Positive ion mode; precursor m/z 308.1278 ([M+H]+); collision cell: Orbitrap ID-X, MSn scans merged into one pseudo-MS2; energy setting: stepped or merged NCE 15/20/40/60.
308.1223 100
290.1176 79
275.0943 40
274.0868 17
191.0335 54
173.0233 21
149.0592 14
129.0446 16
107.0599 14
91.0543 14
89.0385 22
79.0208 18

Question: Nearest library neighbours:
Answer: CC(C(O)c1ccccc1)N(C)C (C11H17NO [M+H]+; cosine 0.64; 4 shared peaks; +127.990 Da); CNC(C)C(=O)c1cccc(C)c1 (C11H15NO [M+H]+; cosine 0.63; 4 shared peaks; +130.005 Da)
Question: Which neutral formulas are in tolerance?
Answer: C11H18F5NO3 (-0.5 ppm), C19H17NO3 (-1.0 ppm), C11H19ClFN5O2 (-2.0 ppm), C14H20F3NOS (-4.1 ppm); 20 CHNOPSFCl formulas within 5 ppm
Question: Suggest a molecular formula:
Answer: C19H17NO3
Question: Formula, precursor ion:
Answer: C19H18NO3+
Question: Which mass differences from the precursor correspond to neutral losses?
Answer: H2O (water) to 290.1176
Question: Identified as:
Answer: N-mesityl-1-oxo-1H-isochromene-3-carboxamide
Question: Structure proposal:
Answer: Cc1cc(C)c(NC(=O)c2cc3ccccc3c(=O)o2)c(C)c1
